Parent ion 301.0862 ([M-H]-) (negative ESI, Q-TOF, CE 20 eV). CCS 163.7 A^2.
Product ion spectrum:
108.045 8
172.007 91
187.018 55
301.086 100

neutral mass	302.0936
candidate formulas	C12H18N2O5S (-0.6 ppm), C11H20ClFO6 (+0.8 ppm), C9H16F2N2O7 (+3.0 ppm), C13H20ClN2O2P (-5.3 ppm), C12H18F4O2S (-9.6 ppm); 56 CHNOPSFCl formulas within 10 ppm
formula	C12H18N2O5S
rdbe	5
smiles	COc1cncc(S(=O)(=O)NC(CC(C)C)C(=O)O)c1
